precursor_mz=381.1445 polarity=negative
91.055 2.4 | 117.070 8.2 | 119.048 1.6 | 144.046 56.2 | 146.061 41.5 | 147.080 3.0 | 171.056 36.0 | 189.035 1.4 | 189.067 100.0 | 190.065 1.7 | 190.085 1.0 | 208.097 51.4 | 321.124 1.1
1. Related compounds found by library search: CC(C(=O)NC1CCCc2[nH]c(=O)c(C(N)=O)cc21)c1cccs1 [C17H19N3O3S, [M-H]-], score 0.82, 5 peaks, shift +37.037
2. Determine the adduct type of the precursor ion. [M-H]-
3. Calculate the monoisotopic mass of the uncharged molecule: 382.1529
4. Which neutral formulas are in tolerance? C22H23FN2OS (+0.7 ppm), C21H22N2O5 (-2.9 ppm), C12H27ClN8S2 (+7.6 ppm), C19H27FN2OS2 (-8.1 ppm); 110 CHNOPSFCl formulas within 10 ppm
5. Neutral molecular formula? C21H22N2O5
6. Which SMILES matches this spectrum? COc1cccc(C(C)(CC(=O)O)NC(=O)CN2Cc3ccccc3C2=O)c1
7. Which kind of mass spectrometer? Bruker timsTOF Pro 2
8. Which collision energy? 40 eV
9. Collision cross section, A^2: 193.0
